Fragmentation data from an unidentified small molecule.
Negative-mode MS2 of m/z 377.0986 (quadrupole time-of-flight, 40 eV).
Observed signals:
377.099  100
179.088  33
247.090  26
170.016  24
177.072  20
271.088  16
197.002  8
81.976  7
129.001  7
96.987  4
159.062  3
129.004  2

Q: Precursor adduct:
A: [M-H]-
Q: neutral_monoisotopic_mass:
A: 378.1050
Q: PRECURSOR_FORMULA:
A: C18H18FN2O4S-
Q: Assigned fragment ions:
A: 179.088 C11H12FO-; 177.072 C11H10FO-; 170.016 C6H6N2O2S-
Q: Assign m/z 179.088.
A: C11H12FO-
Q: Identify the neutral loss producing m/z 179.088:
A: C7H6N2O3S
Q: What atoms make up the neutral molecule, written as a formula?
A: C18H19FN2O4S
Q: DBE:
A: 10
Q: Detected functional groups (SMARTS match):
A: ester; amide; benzene ring; thiazole; aryl fluoride
Q: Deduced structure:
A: CCOC(=O)c1csc(NC(=O)C2(c3ccc(F)cc3)CCOCC2)n1
